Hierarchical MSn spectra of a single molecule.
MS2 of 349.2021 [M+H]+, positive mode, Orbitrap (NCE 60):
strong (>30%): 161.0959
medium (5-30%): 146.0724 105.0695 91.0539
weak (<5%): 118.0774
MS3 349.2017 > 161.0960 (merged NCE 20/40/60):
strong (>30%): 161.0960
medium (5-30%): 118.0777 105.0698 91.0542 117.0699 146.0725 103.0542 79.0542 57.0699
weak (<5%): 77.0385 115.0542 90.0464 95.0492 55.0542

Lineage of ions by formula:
C21H25N4O+ -(C10H12N4)-> C11H13O+
- Deduce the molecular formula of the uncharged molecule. C21H24N4O
- Compound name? 1-(4-tert-butylbenzoyl)-3-(3,4-dimethylphenyl)-1H-1,2,4-triazol-5-amine
- Putative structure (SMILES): Cc1ccc(-c2nc(N)n(C(=O)c3ccc(C(C)(C)C)cc3)n2)cc1C
